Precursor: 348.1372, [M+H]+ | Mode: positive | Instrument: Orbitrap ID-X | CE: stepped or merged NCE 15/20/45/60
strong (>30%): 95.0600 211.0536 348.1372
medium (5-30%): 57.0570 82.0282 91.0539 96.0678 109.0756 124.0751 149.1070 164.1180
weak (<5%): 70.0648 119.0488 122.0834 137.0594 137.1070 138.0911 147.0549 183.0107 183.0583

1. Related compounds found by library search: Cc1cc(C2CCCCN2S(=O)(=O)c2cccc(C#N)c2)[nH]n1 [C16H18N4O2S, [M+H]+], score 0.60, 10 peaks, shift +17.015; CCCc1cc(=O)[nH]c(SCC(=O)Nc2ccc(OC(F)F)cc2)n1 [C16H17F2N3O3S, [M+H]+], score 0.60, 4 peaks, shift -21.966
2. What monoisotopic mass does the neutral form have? 347.1304
3. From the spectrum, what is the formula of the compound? C17H21N3O3S
4. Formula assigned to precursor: C17H22N3O3S+
5. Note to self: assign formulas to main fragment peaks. 211.0536 C9H11N2O2S+, 164.1180 C9H14N3+, 149.1070 C9H13N2+, 109.0756 C6H9N2+, 96.0678 C5H8N2+, 95.0600 C5H7N2+, 91.0539 C7H7+, 57.0570 C3H7N+
6. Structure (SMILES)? CC(=O)c1cccc(S(=O)(=O)N2CCCC(c3ccn(C)n3)C2)c1
